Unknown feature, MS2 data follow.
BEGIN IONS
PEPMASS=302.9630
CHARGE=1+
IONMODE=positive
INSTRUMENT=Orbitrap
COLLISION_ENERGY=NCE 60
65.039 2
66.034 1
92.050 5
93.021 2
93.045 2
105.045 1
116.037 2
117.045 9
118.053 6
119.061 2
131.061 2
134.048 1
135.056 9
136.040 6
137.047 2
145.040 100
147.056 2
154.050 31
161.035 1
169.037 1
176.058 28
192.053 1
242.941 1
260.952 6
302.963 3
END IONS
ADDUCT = [M+H]+
FORMULA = C9H7IN2O2
SMILES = COC(=O)c1ccc2ncc(I)n2c1
